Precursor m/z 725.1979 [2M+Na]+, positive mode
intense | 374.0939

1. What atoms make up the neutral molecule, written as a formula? C19H17N3O2S
2. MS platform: Bruker timsTOF Pro 2
3. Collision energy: 40 eV
4. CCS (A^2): 288.3
